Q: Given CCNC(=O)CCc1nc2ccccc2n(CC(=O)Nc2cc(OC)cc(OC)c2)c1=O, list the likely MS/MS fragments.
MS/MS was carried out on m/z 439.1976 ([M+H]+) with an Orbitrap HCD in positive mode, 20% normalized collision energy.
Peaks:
Mass,relative abundance,assignment
286.119,100.0,C15H16N3O3+
241.061,8.5,C13H9N2O3+
394.140,7.2,C21H20N3O5+
215.081,2.5,C12H11N2O2+
258.124,2.4,C14H16N3O2+
213.066,2.3,C12H9N2O2+
